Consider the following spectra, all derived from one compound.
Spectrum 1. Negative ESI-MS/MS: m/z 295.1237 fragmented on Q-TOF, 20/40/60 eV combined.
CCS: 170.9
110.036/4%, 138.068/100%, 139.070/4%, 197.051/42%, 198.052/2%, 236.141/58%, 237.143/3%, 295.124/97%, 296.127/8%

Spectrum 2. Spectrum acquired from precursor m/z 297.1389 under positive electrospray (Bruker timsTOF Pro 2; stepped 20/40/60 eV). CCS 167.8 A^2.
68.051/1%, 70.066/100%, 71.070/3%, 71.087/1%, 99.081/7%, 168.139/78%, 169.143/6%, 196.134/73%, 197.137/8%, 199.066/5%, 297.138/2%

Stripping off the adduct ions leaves 296.1310 from 295.1237 as [M-H]-, 296.1316 from 297.1389 as [M+H]+.
1. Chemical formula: C13H20N4O2S
2. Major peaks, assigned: from the [M+H]+ precursor, 199.066 C7H11N4OS+; 196.134 C11H18NO2+; 168.139 C10H18NO+; 99.081 C6H11O+; 70.066 C4H8N+
3. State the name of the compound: 1-(3,3-dimethylbutanoyl)-N-(1,3,4-thiadiazol-2-yl)pyrrolidine-2-carboxamide
4. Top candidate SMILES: CC(C)(C)CC(=O)N1CCCC1C(=O)Nc1nncs1
